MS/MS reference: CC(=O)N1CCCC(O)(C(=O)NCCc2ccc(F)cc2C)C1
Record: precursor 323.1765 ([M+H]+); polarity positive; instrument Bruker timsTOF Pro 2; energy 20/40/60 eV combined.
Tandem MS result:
m/z	84.082	91.055	100.076	109.046	110.061	115.055	117.071	126.092	137.077	142.087	154.104	263.156	281.166	305.166	323.177
Abund	23	4	16	2	8	10	8	4	36	3	4	20	100	4	41
label	C5H10N+	-	C5H10NO+	C7H6F+	C6H8NO+	-	-	C7H12NO+	C9H10F+	C7H12NO2+	C9H13FN+	C15H20FN2O+	C15H22FN2O2+	C17H22FN2O2+	C17H24FN2O3+
CCS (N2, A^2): 169.4
